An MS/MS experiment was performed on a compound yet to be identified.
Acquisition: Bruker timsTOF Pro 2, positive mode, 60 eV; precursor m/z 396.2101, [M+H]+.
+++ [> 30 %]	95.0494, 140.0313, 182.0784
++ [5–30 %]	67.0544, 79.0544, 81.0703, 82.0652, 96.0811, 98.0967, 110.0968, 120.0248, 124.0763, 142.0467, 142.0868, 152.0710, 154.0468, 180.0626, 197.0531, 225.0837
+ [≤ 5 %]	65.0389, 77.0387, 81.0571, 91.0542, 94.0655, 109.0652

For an [M+H]+ ion, the uncharged species has mass 396.2101 - 1.0073 = 395.2028 Da.
Formula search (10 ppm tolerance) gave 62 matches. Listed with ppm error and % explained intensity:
C15H25N9O4 -0.3 ppm, 99%
C15H33N5O3S2 +0.9 ppm, 97%
C20H27F2N3O3 +2.0 ppm, 100%
The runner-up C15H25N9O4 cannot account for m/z 120.0248, which C20H27F2N3O3 explains as C7H3FN+.
Top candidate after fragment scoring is C20H27F2N3O3 at +2.0 ppm with RDBE 8.
Product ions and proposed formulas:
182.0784 C10H10F2N+, loss of C10H18N2O3
180.0626 C10H8F2N+, loss of C10H20N2O3
140.0313 C7H4F2N+, loss of C13H24N2O3
98.0967 C6H12N+, loss of C14H16F2N2O3
96.0811 C6H10N+, loss of C14H18F2N2O3
95.0494 C6H7O+, loss of C14H21F2N3O2
81.0703 C6H9+, loss of C14H19F2N3O3
79.0544 C6H7+, loss of C14H21F2N3O3
67.0544 C5H7+, loss of C15H21F2N3O3
Possible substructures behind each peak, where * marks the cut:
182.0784 *C1CCN(c2c(F)cccc2F)C1
180.0626 *C1CCN(c2c(F)cccc2F)C1
Here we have N-[1-(2,6-difluorophenyl)pyrrolidin-3-yl]-4-hydroxy-1-oxa-9-azaspiro[5.5]undecane-9-carboxamide, C20H27F2N3O3, whose SMILES is C1COC2(CCN(C(=O)NC3CCN(c4c(F)cccc4F)C3)CC2)CC1O.
